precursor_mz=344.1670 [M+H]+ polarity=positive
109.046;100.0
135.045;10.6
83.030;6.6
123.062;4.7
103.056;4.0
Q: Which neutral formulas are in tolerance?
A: C12H27ClFN5OS (-3.4 ppm), C20H22FNO3 (+3.9 ppm), C12H26FN3O5S (+5.8 ppm), C23H21NO2 (+7.3 ppm), C10H26FN7OS2 (-7.9 ppm); 47 CHNOPSFCl formulas within 10 ppm
Q: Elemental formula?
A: C20H22FNO3
Q: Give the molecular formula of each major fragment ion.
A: 123.062 C8H8F+; 109.046 C7H6F+
Q: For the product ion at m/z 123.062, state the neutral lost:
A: C12H15NO3
Q: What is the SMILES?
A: CC(C)C(c1ccc(F)cc1)N(C)C(=O)Cc1ccc2c(c1)OCO2
Q: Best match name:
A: 2-(1,3-dioxaindan-5-yl)-N-[1-(4-fluorophenyl)-2-methylpropyl]-N-methylacetamide
Q: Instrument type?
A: Bruker timsTOF Pro 2
Q: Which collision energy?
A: 60 eV
